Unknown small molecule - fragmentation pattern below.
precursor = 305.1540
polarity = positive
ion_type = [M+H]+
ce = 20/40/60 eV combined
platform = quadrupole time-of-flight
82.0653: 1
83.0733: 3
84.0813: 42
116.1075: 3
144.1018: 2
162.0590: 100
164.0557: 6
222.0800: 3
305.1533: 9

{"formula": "C13H24N2O4S", "smiles": "CCC1CN(C(=O)C2CCCCN2S(C)(=O)=O)CCO1"}
